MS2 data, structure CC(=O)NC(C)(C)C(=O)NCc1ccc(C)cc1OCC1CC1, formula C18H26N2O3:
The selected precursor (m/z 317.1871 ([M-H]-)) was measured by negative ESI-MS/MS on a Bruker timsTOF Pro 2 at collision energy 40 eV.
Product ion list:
ProductMz;abundance;Annotation
101.0727;100.0;C4H9N2O-
107.0506;50.8;C7H7O-
119.0503;4.2;C8H7O-
132.0462;2.6;C8H6NO-
134.0607;21.7;C8H8NO-
136.0756;21.4;C8H10NO-
145.0539;6.2;C9H7NO-
221.1295;50.8;C12H17N2O2-
275.1754;24.9;C16H23N2O2-
CCS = 183.1
